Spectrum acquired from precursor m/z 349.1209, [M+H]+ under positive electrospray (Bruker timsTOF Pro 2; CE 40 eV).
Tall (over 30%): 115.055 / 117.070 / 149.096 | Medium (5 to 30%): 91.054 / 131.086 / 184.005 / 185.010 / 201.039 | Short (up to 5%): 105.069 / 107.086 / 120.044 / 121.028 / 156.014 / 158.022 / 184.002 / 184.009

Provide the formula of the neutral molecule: C17H20N2O4S. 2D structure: COCC(C)(NC(=O)c1ccc(S(N)(=O)=O)cc1)c1ccccc1. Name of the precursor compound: N-(1-methoxy-2-phenylpropan-2-yl)-4-sulfamoylbenzamide.
